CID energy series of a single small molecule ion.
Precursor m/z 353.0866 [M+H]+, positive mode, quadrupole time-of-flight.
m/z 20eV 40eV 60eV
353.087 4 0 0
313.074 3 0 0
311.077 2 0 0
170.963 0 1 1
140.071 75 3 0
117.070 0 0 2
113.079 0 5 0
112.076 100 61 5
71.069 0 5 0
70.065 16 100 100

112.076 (C6H10NO+) dominates at low energy and 70.065 (C4H8N+) at high energy.
Q: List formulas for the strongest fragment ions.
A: 140.071 C7H10NO2+; 112.076 C6H10NO+; 70.065 C4H8N+
Q: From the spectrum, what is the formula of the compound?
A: C16H21BrN2O2
Q: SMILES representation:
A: CC(=O)N1CCCC1C(=O)NC(C)Cc1ccc(Br)cc1
Q: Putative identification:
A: 1-acetyl-N-[1-(4-bromophenyl)propan-2-yl]pyrrolidine-2-carboxamide
